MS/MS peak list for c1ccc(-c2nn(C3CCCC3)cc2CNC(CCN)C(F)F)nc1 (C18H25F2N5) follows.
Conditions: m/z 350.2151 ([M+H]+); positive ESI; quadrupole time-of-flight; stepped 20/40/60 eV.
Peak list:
226.1351=100
158.0723=42
130.0661=19
350.2153=14
103.0548=2
